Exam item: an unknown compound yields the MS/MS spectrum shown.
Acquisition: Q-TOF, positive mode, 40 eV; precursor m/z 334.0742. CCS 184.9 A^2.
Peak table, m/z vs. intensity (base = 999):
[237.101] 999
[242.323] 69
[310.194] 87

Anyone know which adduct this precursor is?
[M+H]+
Neutral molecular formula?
C16H15NO5S
Calculate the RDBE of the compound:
10
Q: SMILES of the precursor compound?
Cc1c(NS(=O)(=O)c2ccc3c(c2)COC3)cccc1C(=O)O
Which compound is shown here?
3-(1,3-dihydro-2-benzofuran-5-sulfonamido)-2-methylbenzoic acid
